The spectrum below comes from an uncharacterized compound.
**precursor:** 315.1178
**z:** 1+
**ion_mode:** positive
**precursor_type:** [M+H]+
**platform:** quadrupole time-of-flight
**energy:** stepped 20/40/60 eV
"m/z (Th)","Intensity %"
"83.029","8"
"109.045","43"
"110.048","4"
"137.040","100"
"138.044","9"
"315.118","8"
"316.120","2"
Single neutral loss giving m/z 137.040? C6H14N2O2S
Formula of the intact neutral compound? C14H19FN2O3S
Putative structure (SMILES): Cc1cc(C(=O)N2CCN(S(C)(=O)=O)C(C)C2)ccc1F
Compound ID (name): (2S)-4-(4-fluoro-3-methylbenzoyl)-1-methanesulfonyl-2-methylpiperazine
